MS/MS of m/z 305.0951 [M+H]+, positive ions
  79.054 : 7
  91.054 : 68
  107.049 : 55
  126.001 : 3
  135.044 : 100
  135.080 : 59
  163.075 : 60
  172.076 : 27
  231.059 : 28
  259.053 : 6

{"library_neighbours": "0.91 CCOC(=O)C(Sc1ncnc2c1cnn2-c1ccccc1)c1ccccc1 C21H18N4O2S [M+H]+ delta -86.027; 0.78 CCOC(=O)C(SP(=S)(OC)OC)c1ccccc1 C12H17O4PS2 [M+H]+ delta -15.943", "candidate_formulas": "C14H18ClFO4 (+0.2 ppm), C15H16N2O3S (-1.1 ppm), C8H16N8OS2 (-3.4 ppm), C10H19F3N2OS2 (-4.2 ppm); 32 CHNOPSFCl formulas within 5 ppm", "formula": "C15H16N2O3S", "smiles": "CCOC(=O)C(Sc1nc(=O)cc(C)[nH]1)c1ccccc1", "name": "ETHYL 2-[(4-HYDROXY-6-METHYLPYRIMIDIN-2-YL)SULFANYL]-2-PHENYLACETATE", "instrument": "Orbitrap ID-X", "collision_energy": "30% (normalized)"}
